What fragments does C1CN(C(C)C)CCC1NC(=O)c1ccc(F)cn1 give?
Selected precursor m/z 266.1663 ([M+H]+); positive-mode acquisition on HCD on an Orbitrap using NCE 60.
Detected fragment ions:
41.038(5)
42.034(15)
43.054(4)
55.054(51)
56.049(85)
57.070(4)
58.065(5)
67.054(15)
69.070(4)
70.065(5)
72.080(8)
82.065(9)
84.080(100)
114.035(15)
123.035(11)
124.112(3)
126.127(47)
142.030(20)
179.061(3)
